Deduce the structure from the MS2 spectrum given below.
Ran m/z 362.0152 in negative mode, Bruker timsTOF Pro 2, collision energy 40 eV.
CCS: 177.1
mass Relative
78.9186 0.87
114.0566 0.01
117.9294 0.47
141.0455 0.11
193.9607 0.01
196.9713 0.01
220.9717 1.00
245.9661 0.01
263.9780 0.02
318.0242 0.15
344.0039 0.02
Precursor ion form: [M-H]-. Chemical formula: C15H14BrN3O3. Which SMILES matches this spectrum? O=C(O)C1CCN(C(=O)c2[nH]nc(-c3ccccc3)c2Br)C1.
